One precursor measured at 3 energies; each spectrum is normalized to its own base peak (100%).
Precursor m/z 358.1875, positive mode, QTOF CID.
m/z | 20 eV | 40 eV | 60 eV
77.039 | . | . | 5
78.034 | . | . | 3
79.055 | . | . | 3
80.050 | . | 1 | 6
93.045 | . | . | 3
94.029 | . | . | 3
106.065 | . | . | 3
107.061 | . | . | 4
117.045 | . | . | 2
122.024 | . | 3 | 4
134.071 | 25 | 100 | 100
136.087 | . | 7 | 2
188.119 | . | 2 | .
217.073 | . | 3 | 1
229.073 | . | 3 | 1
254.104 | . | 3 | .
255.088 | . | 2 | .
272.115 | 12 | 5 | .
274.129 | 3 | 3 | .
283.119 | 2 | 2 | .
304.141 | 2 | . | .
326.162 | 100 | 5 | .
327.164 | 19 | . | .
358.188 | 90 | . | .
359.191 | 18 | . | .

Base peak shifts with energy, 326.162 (C17H20N5O2+) first, then 134.071 (C7H8N3+) at the top of the ramp.
- Give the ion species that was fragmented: [M+H]+
- What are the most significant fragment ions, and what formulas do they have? 326.162 C17H20N5O2+; 272.115 C13H14N5O2+; 134.071 C7H8N3+
- Which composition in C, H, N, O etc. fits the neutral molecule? C18H23N5O3
- Structure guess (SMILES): COCc1nc2n(n1)CC(NC(=O)c1ccnc(OC3CCC3)c1)CC2
- Which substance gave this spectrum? 2-cyclobutoxy-N-[2-(methoxymethyl)-5H,6H,7H,8H-[1,2,4]triazolo[1,5-a]pyridin-6-yl]pyridine-4-carboxamide
